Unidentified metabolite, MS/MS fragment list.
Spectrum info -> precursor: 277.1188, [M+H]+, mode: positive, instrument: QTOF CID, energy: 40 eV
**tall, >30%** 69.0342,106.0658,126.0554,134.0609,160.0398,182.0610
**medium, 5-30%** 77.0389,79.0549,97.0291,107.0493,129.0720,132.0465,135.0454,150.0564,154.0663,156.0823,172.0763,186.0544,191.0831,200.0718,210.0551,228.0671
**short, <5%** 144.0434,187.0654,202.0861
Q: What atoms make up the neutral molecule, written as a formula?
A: C14H16N2O4
Q: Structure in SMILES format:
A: CNC(=O)C1(C(=O)Nc2cc(C(=O)O)ccc2C)CC1
